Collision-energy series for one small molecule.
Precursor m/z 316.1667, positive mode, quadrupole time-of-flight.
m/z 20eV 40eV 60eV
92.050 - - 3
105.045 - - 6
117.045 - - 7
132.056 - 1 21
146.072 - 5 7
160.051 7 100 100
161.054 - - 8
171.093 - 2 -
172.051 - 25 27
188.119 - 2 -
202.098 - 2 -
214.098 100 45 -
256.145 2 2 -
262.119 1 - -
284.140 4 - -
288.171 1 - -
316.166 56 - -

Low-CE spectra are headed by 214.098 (C12H12N3O+); high-CE spectra are headed by 160.051 (C8H6N3O+).
{"adduct": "[M+H]+", "fragments": "214.098 C12H12N3O+, 172.051 C9H6N3O+, 160.051 C8H6N3O+, 132.056 C7H6N3+", "formula": "C17H21N3O3", "smiles": "COC1(C(=O)Nc2nc3ccccc3n2CC2CC2)CCOC1"}
